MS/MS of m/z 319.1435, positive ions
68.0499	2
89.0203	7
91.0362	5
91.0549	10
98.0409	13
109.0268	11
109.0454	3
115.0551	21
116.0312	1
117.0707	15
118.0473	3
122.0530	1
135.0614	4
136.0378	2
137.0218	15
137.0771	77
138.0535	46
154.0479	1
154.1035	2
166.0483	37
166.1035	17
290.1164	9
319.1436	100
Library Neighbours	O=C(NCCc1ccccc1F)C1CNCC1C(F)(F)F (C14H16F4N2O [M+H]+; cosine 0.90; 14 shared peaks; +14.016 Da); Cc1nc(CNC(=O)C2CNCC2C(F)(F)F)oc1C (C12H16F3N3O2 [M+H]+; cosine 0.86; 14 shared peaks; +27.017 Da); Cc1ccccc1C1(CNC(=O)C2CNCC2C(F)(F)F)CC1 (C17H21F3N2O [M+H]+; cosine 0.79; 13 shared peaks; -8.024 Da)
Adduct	[M+H]+
Candidate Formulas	C11H24ClFN2O5 (+1.4 ppm), C10H24FN2O6P (+2.0 ppm), C15H18F4N2O (+2.2 ppm), C13H23F4O2P (-3.0 ppm), C18H23O3P (-7.1 ppm); 44 CHNOPSFCl formulas within 10 ppm
Formula	C15H18F4N2O
Precursor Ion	C15H19F4N2O+
Fragments	290.1164 C14H16F4NO+, 166.0483 C6H7F3NO+, 138.0535 C5H7F3N+, 137.0218 C5H4F3O+, 109.0268 C4H4F3+
Smiles	Cc1cc(F)ccc1CCNC(=O)C1CNCC1C(F)(F)F
Instrument	Bruker timsTOF Pro 2
Collision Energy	stepped 20/40/60 eV
Ccs	165.2
